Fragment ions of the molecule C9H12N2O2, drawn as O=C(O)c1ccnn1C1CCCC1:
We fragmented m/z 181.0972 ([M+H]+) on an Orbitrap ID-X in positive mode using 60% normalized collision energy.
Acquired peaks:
major	95.024 [C4H3N2O+]
moderate	41.038 [C3H5+]; 69.070 [C5H9+]; 113.034 [C4H5N2O2+]
minor	67.018
